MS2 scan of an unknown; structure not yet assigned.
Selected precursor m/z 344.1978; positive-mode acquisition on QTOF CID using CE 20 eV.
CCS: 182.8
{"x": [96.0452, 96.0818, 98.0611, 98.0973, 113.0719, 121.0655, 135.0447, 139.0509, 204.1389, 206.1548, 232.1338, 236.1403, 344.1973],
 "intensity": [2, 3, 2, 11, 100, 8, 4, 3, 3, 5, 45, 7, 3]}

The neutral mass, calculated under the [M+H]+ assumption, is 344.1978 - 1.0073 = 343.1905 Da.
Against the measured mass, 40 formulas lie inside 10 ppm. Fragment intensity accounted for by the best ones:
C19H25N3O3 +2.7 ppm, 100%
C14H26ClN7O +5.2 ppm, 100%
C13H26N7O2P +5.7 ppm, 100%
Parsimony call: C19H25N3O3 (+2.7 ppm, RDBE 9) beats C14H26ClN7O, which covers the fragments equally but needs more heteroatom kinds.
Annotated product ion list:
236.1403 C12H18N3O2+, loss of C7H8O
232.1338 C14H18NO2+, loss of C5H8N2O
121.0655 C8H9O+, loss of C11H17N3O2
113.0719 C5H9N2O+, loss of C14H17NO2
98.0973 C6H12N+, loss of C13H14N2O3
Identity: 2-(4-methoxyphenyl)-N-[(5-methyl-1,2-oxazol-3-yl)methyl]azepane-1-carboxamide, C19H25N3O3, structure COc1ccc(C2CCCCCN2C(=O)NCc2cc(C)on2)cc1.
